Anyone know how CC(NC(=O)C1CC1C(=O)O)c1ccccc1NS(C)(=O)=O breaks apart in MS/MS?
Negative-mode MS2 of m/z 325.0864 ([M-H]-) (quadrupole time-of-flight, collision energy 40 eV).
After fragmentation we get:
m_z = { 213.0708, 196.0442, 170.0279, 128.0355, 118.0662, 116.0507, 84.0457, 78.9862 };
intensity = { 20.3, 100.0, 10.5, 76.9, 17.9, 13.1, 60.7, 19.5 };
assignment = ["C9H13N2O2S-", "C9H10NO2S-", "C7H8NO2S-", "C5H6NO3-", "C8H8N-", "C8H6N-", "C4H6NO-", "CH3O2S-"]
Ion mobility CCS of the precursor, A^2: 169.1
